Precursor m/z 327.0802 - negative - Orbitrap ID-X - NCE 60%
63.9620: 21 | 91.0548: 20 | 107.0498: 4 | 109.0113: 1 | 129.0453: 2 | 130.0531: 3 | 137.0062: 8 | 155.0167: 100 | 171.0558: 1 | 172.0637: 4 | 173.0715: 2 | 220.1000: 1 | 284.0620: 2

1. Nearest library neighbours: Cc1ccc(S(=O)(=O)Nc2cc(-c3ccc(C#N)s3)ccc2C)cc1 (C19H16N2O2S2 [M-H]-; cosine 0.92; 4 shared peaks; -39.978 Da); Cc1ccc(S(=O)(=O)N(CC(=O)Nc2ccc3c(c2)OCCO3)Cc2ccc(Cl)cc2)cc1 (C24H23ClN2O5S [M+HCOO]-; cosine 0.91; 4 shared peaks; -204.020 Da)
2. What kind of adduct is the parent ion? [M-H]-
3. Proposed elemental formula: C17H16N2O3S
4. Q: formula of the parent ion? C17H15N2O3S-
5. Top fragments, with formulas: 172.0637 C10H8N2O-, 155.0167 C7H7O2S-, 137.0062 C7H5OS-, 91.0548 C7H7-, 63.9620 O2S-
6. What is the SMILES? Cc1ncc(-c2ccc(NS(=O)(=O)c3ccccc3C)cc2)o1
